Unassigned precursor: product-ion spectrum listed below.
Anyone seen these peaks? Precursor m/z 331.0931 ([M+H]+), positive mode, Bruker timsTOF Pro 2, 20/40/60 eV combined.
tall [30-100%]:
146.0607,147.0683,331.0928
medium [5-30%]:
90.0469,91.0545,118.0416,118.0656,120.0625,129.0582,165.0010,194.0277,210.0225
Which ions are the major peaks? 210.0225 C9H8NO3S+; 147.0683 C9H9NO+; 118.0656 C8H8N+
Give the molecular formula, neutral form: C14H16F2N2O3S
Groups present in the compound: lactam; sulfonamide; benzene ring
Write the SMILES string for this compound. O=C1NCCc2ccc(S(=O)(=O)N(CC(F)F)C3CC3)cc21
